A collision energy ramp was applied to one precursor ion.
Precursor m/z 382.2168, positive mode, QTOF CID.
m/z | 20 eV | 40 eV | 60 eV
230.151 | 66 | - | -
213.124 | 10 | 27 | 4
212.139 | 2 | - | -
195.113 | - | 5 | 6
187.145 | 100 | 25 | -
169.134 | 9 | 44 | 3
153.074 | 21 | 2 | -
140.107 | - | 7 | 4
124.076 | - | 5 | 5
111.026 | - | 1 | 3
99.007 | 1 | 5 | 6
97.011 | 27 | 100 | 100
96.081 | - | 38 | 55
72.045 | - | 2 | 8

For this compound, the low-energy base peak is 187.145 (C9H19N2O2+) and the high-energy base peak is 97.011 (C5H5S+).
ADDUCT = [M+H]+
FRAGMENTS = 230.151 C10H20N3O3+, 213.124 C10H17N2O3+, 187.145 C9H19N2O2+, 169.134 C9H17N2O+, 153.074 C9H13S+, 97.011 C5H5S+, 96.081 C6H10N+
FORMULA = C19H31N3O3S
SMILES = CC(C)CC(NC(=O)N1CCCC(O)(CC(=O)N(C)C)C1)c1cccs1
